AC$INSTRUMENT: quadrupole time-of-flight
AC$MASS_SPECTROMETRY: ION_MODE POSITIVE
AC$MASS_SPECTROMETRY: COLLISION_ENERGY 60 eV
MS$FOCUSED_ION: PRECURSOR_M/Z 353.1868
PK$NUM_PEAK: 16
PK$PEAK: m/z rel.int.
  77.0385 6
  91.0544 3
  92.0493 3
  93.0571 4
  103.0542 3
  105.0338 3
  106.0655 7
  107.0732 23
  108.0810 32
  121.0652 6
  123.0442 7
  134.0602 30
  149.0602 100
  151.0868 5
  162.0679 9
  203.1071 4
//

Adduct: [M+H]+
Formula: C21H24N2O3
Smiles: Cc1cnccc1CC(=O)NC1(c2ccc3c(c2)OCCO3)CCCC1
Name: N-[1-(2,3-dihydro-1,4-benzodioxin-6-yl)cyclopentyl]-2-(3-methylpyridin-4-yl)acetamide
